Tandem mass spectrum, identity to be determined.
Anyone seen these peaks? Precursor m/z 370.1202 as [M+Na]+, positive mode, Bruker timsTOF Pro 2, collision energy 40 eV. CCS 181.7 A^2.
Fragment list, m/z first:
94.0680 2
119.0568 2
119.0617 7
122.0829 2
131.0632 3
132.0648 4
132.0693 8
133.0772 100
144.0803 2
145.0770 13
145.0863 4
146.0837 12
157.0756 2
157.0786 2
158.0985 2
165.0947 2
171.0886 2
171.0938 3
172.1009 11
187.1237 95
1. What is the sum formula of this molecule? C17H21N3O3S
2. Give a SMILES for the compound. Cc1noc(C)c1S(=O)(=O)N1CCN(CC2CC2)c2ccccc21
3. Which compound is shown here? 1-(cyclopropylmethyl)-4-[(3,5-dimethyl-1,2-oxazol-4-yl)sulfonyl]-1,2,3,4-tetrahydroquinoxaline
